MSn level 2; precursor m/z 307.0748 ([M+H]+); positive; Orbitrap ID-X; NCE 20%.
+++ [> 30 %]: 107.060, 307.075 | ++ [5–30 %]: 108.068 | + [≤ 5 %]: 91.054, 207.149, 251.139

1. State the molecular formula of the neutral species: C14H14N2O4S
2. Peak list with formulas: 108.068 C6H8N2+, 107.060 C6H7N2+, 91.054 C7H7+
3. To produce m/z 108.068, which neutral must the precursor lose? C8H7O4S
4. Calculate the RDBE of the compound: 9
5. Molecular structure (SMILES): Nc1ccc(NS(=O)(=O)c2ccc3c(c2)OCCO3)cc1
